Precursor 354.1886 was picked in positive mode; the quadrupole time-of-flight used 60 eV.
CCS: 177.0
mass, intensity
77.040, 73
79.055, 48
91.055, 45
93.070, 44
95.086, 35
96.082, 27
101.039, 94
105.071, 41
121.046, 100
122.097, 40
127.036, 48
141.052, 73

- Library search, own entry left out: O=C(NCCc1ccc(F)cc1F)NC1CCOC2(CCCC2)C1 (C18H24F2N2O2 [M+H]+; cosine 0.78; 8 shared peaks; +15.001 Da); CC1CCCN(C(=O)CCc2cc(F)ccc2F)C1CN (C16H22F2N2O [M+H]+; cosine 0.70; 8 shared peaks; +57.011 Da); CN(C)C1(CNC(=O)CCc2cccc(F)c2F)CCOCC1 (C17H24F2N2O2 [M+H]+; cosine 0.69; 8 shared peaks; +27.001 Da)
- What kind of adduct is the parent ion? [M+H]+
- Exact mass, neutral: 353.1803
- Which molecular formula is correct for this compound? C19H25F2NO3
- Formula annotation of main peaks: 141.052 C8H7F2+, 127.036 C7H5F2+, 96.082 C6H10N+, 95.086 C7H11+, 93.070 C7H9+
- What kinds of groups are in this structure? amide, benzene ring, aryl fluoride
- Best-matching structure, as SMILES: CCOC1CC(NC(=O)CCc2cc(F)ccc2F)C12CCOCC2
